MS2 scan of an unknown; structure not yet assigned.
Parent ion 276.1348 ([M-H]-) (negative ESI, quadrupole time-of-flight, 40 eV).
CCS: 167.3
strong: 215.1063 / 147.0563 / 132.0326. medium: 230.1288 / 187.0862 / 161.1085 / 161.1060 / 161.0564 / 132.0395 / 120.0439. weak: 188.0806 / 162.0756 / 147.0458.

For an [M-H]- ion, the uncharged species has mass 276.1348 + 1.0073 = 277.1421 Da.
There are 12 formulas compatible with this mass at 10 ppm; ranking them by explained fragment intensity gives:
C14H19N3O3 -2.0 ppm, 96%
C12H24NO4P -8.0 ppm, 90%
C8H20N7O2P +1.7 ppm, 85%
C10H15N9O +7.7 ppm, 85%
C12H24NO4P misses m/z 188.0806; C14H19N3O3 gets it as C10H10N3O-.
Selected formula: C14H19N3O3 (error -2.0 ppm, RDBE 7).
What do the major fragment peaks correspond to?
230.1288 C13H16N3O-, loss of formic acid (or H2O + CO) (CH2O2)
187.0862 C11H11N2O-, loss of C3H7NO2
161.1085 C10H13N2-, loss of C4H5NO3
147.0563 C8H7N2O-, loss of C6H11NO2
132.0326 C7H4N2O-, loss of C7H14NO2
Substructures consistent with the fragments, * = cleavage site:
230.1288 *C(C)NC(=O)c1cccnc1N1CCCCC1
187.0862 *C(=O)c1cccnc1N1CCCCC1
161.1085 *c1cccnc1N1CCCCC1
147.0563 *c1ncccc1C(=O)NC(*)C
Spectrum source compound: C1CCN(c2ncccc2C(=O)NC(C)C(=O)O)CC1, C14H19N3O3.
Isomeric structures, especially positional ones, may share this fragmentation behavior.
